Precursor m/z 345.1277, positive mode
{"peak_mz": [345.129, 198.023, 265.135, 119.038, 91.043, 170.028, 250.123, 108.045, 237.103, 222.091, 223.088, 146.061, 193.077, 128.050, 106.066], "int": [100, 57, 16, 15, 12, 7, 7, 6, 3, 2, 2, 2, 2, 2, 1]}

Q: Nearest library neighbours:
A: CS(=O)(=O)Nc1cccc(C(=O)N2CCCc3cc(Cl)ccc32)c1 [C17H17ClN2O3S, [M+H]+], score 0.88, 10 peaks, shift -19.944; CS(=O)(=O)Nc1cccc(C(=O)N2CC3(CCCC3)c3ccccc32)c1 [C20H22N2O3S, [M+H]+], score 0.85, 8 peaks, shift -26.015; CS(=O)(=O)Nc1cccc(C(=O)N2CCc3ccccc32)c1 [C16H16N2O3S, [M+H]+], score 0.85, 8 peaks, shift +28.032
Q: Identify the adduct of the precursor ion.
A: [M+H]+
Q: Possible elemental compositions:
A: C10H22ClFN6O2S (+2.0 ppm), C18H20N2O3S (+2.8 ppm), C14H26ClFO4S (-5.8 ppm), C20H21ClO3 (+7.3 ppm); 82 CHNOPSFCl formulas within 10 ppm
Q: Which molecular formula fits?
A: C18H20N2O3S
Q: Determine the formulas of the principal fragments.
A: 265.135 C17H17N2O+; 198.023 C8H8NO3S+; 170.028 C7H8NO2S+; 119.038 C7H5NO+; 91.043 C6H5N+
Q: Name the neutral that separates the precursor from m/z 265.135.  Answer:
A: CH4O2S
Q: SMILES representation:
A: CC1CCN(C(=O)c2cccc(NS(C)(=O)=O)c2)c2ccccc21
Q: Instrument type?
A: Bruker timsTOF Pro 2
Q: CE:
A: stepped 20/40/60 eV
Q: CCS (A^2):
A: 176.8
